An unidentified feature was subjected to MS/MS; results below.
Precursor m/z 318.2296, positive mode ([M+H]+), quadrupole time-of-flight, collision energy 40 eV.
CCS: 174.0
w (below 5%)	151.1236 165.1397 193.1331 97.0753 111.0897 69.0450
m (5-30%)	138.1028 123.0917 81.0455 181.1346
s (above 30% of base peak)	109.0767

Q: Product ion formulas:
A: 181.1346 C10H17N2O+, 165.1397 C10H17N2+, 151.1236 C9H15N2+, 138.1028 C7H12N3+, 123.0917 C7H11N2+, 109.0767 C6H9N2+, 81.0455 C4H5N2+
Q: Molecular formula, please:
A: C17H27N5O
Q: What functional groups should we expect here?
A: secondary amine; imidazole; pyrazole
Q: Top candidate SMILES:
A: CCn1ccnc1CNCC1CCOC1c1c(C)nn(C)c1C
